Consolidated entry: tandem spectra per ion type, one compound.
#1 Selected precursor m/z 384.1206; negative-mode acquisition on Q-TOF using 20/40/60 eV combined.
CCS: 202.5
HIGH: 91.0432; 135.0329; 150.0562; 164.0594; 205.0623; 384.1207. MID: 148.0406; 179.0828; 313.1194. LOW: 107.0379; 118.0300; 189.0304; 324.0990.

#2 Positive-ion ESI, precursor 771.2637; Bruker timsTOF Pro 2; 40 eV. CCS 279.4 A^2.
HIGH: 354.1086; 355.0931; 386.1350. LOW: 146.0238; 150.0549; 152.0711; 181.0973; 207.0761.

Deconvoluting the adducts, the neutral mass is 385.1279 from 384.1206 as [M-H]-; 385.1282 from 771.2637 as [2M+H]+.
- Based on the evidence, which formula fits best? C19H19N3O6
- Assign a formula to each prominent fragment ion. from the [2M+H]+ precursor, 386.1350 C19H20N3O6+; 354.1086 C18H16N3O5+; 207.0761 C10H11N2O3+; 181.0973 C9H13N2O2+
- Deduced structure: CNC(=O)c1ccc(OC)c(NC(=O)C(=O)Nc2ccc(C(=O)OC)cc2)c1
- So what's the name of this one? methyl 4-({[2-methoxy-5-(methylcarbamoyl)phenyl]carbamoyl}formamido)benzoate
